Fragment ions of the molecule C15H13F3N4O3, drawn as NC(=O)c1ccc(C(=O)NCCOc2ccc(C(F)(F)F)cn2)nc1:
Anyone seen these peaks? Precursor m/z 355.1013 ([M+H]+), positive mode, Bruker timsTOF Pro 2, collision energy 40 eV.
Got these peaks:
78.035;4,121.040;38,148.051;73 (C7H6N3O+),149.036;23,192.077;100 (C9H10N3O2+)
Collision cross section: 180.7
